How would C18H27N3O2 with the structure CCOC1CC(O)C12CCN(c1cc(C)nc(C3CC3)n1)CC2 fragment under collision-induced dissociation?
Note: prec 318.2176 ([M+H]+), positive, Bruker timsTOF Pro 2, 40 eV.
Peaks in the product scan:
+++ [over 30%]: 246.161 [C14H20N3O+]; 318.218 [C18H28N3O2+] | ++ [5 to 30%]: 274.192 [C16H24N3O+]; 216.150 [C13H18N3+]; 162.103 [C9H12N3+] | + [up to 5%]: 228.149 [C14H18N3+]; 135.092 [C8H11N2+]
